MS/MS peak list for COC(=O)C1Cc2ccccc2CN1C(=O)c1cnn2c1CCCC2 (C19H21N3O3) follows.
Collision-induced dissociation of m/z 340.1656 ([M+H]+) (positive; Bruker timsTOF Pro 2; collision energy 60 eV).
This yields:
peak,mz,relative abundance
1,94.066,5
2,108.032,3
3,121.040,17
4,121.077,4
5,149.072,100
Collision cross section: 179.2
